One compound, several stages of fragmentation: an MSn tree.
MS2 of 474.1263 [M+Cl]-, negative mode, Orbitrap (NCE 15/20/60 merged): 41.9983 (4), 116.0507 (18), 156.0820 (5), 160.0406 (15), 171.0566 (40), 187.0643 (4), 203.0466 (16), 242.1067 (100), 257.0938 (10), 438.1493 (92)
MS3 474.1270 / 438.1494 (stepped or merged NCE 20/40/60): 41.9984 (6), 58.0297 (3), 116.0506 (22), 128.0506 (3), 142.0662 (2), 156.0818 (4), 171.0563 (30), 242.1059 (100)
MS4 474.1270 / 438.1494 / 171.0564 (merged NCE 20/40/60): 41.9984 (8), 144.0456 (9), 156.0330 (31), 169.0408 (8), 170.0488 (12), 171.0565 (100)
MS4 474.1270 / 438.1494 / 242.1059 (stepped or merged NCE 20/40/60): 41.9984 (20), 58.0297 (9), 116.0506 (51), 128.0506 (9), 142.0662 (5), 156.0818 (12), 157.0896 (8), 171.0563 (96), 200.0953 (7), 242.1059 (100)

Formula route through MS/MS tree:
C23H25ClN3O4S-, minus ClH gives C23H24N3O4S-, minus C9H10NO2S gives C14H14N2O2-
formula	C23H25N3O4S
name	N-{3-ETHYL-4-[4-METHYL-3-(1,2,3,4-TETRAHYDROQUINOLINE-1-SULFONYL)PHENYL]-1,2-OXAZOL-5-YL}ACETAMIDE
smiles	CCc1noc(NC(C)=O)c1-c1ccc(C)c(S(=O)(=O)N2CCCc3ccccc32)c1
